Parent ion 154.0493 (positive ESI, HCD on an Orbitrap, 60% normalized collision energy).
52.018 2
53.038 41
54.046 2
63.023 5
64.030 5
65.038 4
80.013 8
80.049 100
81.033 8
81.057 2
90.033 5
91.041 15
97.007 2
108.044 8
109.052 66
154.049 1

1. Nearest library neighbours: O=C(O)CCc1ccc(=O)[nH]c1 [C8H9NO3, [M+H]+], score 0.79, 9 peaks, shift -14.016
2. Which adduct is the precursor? [M+H]+
3. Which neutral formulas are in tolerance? C5H9F2NS (-2.3 ppm), C7H7NO3 (-3.7 ppm)
4. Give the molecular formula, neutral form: C7H7NO3
5. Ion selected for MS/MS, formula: C7H8NO3+
6. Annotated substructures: carboxylic acid; pyridine
7. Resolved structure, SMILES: O=C(O)Cc1ccc(=O)[nH]c1
